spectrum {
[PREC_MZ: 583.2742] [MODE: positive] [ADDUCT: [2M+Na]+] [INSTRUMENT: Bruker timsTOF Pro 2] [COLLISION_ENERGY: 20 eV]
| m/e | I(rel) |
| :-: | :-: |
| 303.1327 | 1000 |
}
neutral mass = 280.1423
formula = C14H20N2O4
precursor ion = C28H40N4NaO8+
